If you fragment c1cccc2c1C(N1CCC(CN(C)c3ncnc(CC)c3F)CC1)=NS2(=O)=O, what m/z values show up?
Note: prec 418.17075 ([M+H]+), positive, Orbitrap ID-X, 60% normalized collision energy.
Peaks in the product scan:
69.06979,0.18 <C5H9+>
79.05413,0.37 <C6H7+>
81.06977,0.95 <C6H9+>
96.08072,0.17 <C6H10N+>
130.03998,0.17 <C7H4N3+>
156.09311,0.42 <C7H11FN3+>
168.09322,0.43 <C8H11FN3+>
183.02243,0.17 <C7H7N2O2S+>
184.00641,0.59
195.02232,1.00 <C8H7N2O2S+>
209.03809,0.18 <C9H9N2O2S+>
263.08502,0.72 <C13H15N2O2S+>
